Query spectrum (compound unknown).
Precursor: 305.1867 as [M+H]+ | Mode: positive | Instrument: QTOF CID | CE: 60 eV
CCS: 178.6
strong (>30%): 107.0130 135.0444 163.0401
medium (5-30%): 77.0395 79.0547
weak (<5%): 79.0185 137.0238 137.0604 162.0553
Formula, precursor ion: C17H25N2O3+
Assigned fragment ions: 163.0401 C9H7O3+; 135.0444 C8H7O2+; 107.0130 C6H3O2+
What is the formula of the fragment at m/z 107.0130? C6H3O2+
Give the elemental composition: C17H24N2O3
Q: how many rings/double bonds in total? 7
Substructures: amide; primary amine; benzene ring
Any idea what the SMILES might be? NCC(NC(=O)c1ccc2c(c1)OCCO2)C1CCCCC1
Identity: N-(2-amino-1-cyclohexylethyl)-2,3-dihydro-1,4-benzodioxine-6-carboxamide
